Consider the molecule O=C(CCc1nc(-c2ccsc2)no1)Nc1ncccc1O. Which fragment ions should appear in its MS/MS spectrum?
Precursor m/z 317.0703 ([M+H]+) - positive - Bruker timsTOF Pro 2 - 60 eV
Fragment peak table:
ms2 = [
    (82.029,41),
    (82.995,44),
    (93.045,176),
    (94.029,404),
    (98.006,56),
    (100.022,85),
    (109.011,50),
    (110.007,71),
    (111.056,1000),
    (112.040,26),
    (123.056,99),
    (125.018,158),
    (134.006,52),
    (135.986,50),
    (136.022,205),
    (147.056,209)
]
Ion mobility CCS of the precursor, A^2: 168.1
